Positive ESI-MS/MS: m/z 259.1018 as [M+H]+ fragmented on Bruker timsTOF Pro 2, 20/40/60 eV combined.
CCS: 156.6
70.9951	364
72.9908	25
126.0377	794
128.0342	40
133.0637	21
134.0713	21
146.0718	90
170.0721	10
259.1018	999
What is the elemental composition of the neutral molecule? C13H14N4S
Which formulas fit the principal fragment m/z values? 146.0718 C8H8N3+; 126.0377 C6H8NS+
Exam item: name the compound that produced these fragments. N-[(2-ethyl-1,3-thiazol-4-yl)methyl]-1H-1,3-benzodiazol-2-amine
What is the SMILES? CCc1nc(CNc2nc3ccccc3[nH]2)cs1
